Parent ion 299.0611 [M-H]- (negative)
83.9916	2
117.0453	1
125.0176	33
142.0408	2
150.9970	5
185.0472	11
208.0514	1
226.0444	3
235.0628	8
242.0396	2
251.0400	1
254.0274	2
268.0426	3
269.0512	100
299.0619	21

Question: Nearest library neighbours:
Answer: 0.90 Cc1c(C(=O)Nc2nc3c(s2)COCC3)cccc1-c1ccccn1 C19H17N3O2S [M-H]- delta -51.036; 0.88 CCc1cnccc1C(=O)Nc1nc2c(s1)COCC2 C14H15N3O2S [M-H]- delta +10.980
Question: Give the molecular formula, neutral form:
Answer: C14H12N4O2S
Question: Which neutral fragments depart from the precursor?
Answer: CH2O (formaldehyde) to 269.0512
Question: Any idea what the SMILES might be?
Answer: O=C(Nc1nc2c(s1)COCC2)c1cccc2cn[nH]c12
Question: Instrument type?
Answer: Bruker timsTOF Pro 2
Question: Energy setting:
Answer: stepped 20/40/60 eV
Question: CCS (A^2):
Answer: 168.6
